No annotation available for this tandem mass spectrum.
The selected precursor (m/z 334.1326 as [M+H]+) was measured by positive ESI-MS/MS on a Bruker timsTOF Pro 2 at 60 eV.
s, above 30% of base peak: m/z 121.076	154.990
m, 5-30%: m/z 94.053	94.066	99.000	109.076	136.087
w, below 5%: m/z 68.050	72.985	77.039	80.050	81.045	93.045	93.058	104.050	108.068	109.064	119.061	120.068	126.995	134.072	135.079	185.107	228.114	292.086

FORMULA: C17H20ClN3O2
SMILES: CC(C)Oc1cccc(C(=O)NCc2cnc3n2CCC3)c1Cl
